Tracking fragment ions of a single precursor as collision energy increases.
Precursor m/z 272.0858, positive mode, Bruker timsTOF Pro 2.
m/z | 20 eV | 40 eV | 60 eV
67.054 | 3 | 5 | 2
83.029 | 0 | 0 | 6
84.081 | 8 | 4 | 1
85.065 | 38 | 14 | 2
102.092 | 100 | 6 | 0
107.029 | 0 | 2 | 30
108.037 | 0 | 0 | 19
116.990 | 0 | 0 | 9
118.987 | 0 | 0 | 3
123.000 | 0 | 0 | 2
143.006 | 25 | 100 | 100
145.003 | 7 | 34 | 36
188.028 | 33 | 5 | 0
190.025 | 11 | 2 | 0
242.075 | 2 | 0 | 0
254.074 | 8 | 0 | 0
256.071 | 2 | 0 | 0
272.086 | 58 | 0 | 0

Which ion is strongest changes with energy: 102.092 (C5H12NO+) at the low end, 143.006 (C7H5ClF+) at the high end.
Which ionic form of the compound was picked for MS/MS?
[M+H]+
Annotate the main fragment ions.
188.028 C8H8ClFNO+, 143.006 C7H5ClF+, 108.037 C7H5F+, 107.029 C7H4F+, 102.092 C5H12NO+, 85.065 C5H9O+
What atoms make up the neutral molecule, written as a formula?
C13H15ClFNO2
Please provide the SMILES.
O=C(Cc1c(F)cccc1Cl)NCC1CCCO1
Name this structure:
2-(2-chloro-6-fluorophenyl)-N-[(oxolan-2-yl)methyl]acetamide
